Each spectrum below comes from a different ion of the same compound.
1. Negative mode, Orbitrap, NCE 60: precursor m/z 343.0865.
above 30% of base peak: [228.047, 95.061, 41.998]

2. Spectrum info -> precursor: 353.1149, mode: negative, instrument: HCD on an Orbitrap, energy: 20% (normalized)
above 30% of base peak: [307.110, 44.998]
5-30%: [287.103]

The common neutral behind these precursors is 308.1171 from 343.0865 as [M+Cl]-, 308.1167 from 353.1149 as [M+HCOO]-.
- Which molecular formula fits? C15H17FN2O4
- Fragment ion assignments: from the [M+HCOO]- precursor, 307.110 C15H16FN2O4-; 287.103 C15H15N2O4-
- Which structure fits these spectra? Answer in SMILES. COC(CNC(=O)CN1C(=O)CCC1=O)c1cccc(F)c1
